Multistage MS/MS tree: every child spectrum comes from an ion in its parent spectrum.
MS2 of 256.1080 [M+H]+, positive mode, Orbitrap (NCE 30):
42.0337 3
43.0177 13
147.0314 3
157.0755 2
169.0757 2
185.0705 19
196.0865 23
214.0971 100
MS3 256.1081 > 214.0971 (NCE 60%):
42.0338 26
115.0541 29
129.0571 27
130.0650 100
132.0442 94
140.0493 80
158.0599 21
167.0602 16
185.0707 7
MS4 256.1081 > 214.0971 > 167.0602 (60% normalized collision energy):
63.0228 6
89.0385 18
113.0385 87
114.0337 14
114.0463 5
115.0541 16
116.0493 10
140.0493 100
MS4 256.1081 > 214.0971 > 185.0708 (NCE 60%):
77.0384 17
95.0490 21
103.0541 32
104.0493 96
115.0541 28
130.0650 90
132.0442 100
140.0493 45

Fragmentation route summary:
C14H14N3O2+ -(C2H2O)-> C12H12N3O+ -(CH5NO)-> C11H7N2+
C14H14N3O2+ -(C2H2O)-> C12H12N3O+ -(CH3N)-> C11H9N2O+
{"formula": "C14H13N3O2", "smiles": "CC(=O)N1CC(C#N)C2(C1)C(=O)Nc1ccccc12"}
